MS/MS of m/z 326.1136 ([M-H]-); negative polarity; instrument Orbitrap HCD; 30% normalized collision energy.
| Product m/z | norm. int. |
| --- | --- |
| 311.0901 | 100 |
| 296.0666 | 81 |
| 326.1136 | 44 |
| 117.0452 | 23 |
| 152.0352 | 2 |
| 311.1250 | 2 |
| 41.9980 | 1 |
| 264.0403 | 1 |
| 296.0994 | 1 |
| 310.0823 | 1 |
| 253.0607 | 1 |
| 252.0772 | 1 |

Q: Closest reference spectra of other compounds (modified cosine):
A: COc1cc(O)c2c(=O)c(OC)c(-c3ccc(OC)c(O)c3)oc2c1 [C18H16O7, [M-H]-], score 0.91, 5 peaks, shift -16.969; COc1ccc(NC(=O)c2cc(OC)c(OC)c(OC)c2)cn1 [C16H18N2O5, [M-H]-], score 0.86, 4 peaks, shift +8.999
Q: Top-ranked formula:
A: C17H17N3O4
Q: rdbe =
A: 11
Q: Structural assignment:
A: COc1cc(NC(=O)c2n[nH]c3ccccc23)cc(OC)c1OC
